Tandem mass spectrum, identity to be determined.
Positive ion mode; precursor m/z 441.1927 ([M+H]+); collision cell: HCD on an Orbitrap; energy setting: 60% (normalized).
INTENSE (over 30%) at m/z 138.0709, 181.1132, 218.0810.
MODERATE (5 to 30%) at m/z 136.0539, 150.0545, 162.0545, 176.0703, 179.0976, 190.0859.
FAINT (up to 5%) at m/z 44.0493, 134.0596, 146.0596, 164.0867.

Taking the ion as [M+H]+, the neutral mass is 441.1927 - 1.0073 = 440.1854 Da.
Taking C23H25FN4O4 from the 91 candidates at 5 ppm (-1.3 ppm error, RDBE 13).
Peak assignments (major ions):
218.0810 C12H12NO3+, loss of C11H14FN3O
190.0859 C11H12NO2+, loss of C12H14FN3O2
181.1132 C10H14FN2+, loss of C13H12N2O4
150.0545 C8H8NO2+, loss of C15H18FN3O2
138.0709 C8H9FN+, loss of C15H17N3O4
Which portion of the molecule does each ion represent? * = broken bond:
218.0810 *C1CC(=O)N(c2ccc3c(c2)OCCO3)C1
181.1132 *N1CCN(c2ccc(F)cc2)CC1
150.0545 *N(*)c1ccc2c(c1)OCCO2
Everything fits O=C(NC1CC(=O)N(c2ccc3c(c2)OCCO3)C1)N1CCN(c2ccc(F)cc2)CC1, a C23H25FN4O4 molecule.
